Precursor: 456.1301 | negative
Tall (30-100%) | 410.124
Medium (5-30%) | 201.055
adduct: [M+HCOO]-
neutral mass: 411.1318
candidate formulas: C22H21NO7 (+0.2 ppm), C21H16F3N5O (+2.9 ppm), C16H23ClN7O2P (-5.0 ppm); 83 CHNOPSFCl formulas within 5 ppm
formula: C22H21NO7
precursor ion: C23H22NO9-
fragments: 410.124 C22H20NO7-
smiles: COc1cc(NC(=O)c2cc(=O)c(OCc3ccccc3)co2)cc(OC)c1OC
instrument: Orbitrap ID-X
collision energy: 20% (normalized)
